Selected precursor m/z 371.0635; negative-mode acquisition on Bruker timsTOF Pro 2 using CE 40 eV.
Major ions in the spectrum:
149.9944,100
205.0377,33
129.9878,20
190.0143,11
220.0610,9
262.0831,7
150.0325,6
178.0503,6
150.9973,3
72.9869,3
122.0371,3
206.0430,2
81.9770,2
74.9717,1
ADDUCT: [M-H]-
NEUTRAL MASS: 372.0704
PRECURSOR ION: C14H13F2N4O4S-
FRAGMENTS: 129.9878 C3HFN3S-
FORMULA: C14H14F2N4O4S
RDBE: 9
GROUPS: amide, methoxy, benzene ring
SMILES: COc1ccc(C(=O)NCC(=O)Nc2nnc(C(F)F)s2)cc1OC
